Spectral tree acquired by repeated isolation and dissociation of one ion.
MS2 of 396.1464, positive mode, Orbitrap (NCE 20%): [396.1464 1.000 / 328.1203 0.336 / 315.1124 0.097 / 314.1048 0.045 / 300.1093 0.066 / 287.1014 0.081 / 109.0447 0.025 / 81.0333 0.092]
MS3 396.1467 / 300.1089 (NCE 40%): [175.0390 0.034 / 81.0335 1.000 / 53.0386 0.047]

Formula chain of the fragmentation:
C20H19FN5O3+, minus C6H5F gives C14H14N5O3+
How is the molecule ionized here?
[M+H]+
Write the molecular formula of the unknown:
C20H18FN5O3
SMILES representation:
c1ccc(F)c(Cn2c(=O)c3c(nc4n3CCN4Cc3ccco3)n(C)c2=O)c1
